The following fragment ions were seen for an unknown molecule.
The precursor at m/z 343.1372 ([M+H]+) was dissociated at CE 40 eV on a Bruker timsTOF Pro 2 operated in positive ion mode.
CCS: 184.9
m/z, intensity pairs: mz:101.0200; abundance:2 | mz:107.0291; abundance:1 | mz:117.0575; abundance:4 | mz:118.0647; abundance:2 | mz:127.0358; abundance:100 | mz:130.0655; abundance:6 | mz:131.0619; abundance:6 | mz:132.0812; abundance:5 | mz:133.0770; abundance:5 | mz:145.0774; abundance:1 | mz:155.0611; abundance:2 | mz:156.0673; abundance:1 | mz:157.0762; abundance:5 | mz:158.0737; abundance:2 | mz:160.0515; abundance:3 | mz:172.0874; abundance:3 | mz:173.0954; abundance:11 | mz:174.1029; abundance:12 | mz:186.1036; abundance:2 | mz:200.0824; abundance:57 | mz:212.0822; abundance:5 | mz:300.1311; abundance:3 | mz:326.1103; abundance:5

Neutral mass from [M+H]+: 343.1372 - 1.0073 = 342.1299 Da.
Taking C18H16F2N4O from the 70 candidates at 10 ppm (+2.1 ppm error, RDBE 12).
Going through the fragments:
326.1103 C18H14F2N3O+, loss of ammonia (H3N)
212.0822 C12H10N3O+, loss of C6H7F2N
200.0824 C11H10N3O+, loss of C7H7F2N
174.1029 C10H12N3+, loss of C8H5F2NO
172.0874 C10H10N3+, loss of C8H7F2NO
157.0762 C10H9N2+, loss of C8H8F2N2O
127.0358 C7H5F2+, loss of C11H12N4O
Fragment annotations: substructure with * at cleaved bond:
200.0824 *C(=O)Nc1cc(C)n(-c2ccccc2)n1
174.1029 *Nc1cc(C)n(-c2ccccc2)n1
172.0874 *Nc1cc(C)n(-c2ccccc2)n1
157.0762 *c1cc(C)n(-c2ccccc2)n1
The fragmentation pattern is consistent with n1c(NC(=O)NCc2ccc(F)c(F)c2)cc(C)n1-c1ccccc1, formula C18H16F2N4O.
